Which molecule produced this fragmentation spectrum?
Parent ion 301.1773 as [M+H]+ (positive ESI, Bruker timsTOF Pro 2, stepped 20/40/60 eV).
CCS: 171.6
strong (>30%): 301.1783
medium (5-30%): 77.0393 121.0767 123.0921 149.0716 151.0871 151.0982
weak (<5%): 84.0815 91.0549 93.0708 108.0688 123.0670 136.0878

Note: [M+H]+ assumed; M = 301.1773 - 1.0073 = 300.1700 Da.
Candidates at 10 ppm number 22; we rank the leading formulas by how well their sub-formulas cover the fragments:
C15H20N6O +0.5 ppm, 100%
C12H21FN6O2 -3.3 ppm, 100%
C13H25N4O2P -5.0 ppm, 100%
C14H25ClN4O -5.5 ppm, 89%
Tie-break: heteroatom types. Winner C15H20N6O (+0.5 ppm, RDBE 9); runner-up C12H21FN6O2 needs more element kinds.
Candidate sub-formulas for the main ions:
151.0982 C7H11N4+, loss of C8H10N2O
151.0871 C8H11N2O+, loss of C7H10N4
149.0716 C8H9N2O+, loss of C7H12N4
123.0921 C7H11N2+, loss of C8H10N4O
123.0670 C5H7N4+, loss of C10H14N2O
121.0767 C7H9N2+, loss of C8H12N4O
108.0688 C6H8N2+, loss of C9H13N4O
84.0815 C5H10N+, loss of C10H11N5O; tetrahydropyridinium (piperidine type)
It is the C15H20N6O compound drawn as CCc1nnc(C)cc1C(=O)N1CCCCC1c1nc[nH]n1.
